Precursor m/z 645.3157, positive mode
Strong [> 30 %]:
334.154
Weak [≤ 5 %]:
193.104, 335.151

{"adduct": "[2M+Na]+", "formula": "C18H21N3O2", "precursor_ion": "C36H42N6NaO4+", "rdbe": "10", "instrument": "Bruker timsTOF Pro 2", "collision_energy": "40 eV", "ccs": "253.4"}
